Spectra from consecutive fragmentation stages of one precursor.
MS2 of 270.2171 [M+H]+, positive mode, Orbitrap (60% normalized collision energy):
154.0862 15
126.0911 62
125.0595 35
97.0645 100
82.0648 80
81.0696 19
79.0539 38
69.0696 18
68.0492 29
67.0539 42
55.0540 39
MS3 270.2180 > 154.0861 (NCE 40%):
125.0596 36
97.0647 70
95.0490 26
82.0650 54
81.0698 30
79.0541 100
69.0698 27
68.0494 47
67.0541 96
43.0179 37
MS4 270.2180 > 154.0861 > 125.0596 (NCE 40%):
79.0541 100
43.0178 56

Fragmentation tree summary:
C14H28N3O2+ -(C6H16N2)-> C8H12NO2+ -(CH3N)-> C7H9O2+
{"formula": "C14H27N3O2", "smiles": "CCC(N)(CC)CNC(=O)C12CNCC1CCOC2"}
